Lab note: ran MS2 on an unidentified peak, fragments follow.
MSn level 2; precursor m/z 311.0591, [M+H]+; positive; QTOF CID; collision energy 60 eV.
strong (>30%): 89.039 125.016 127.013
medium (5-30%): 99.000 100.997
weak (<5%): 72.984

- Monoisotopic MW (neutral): 310.0509
- Formula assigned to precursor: C17H12ClN2O2+
- List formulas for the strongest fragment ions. 125.016 C7H6Cl+; 89.039 C7H5+
- How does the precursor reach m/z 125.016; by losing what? C10H6N2O2
- Any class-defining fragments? 125.016 = chlorobenzyl
- Formula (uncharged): C17H11ClN2O2
- What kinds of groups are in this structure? benzene ring, furan, pyrimidine, aryl chloride
- Proposed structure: O=c1c2oc3ccccc3c2ncn1Cc1ccc(Cl)cc1
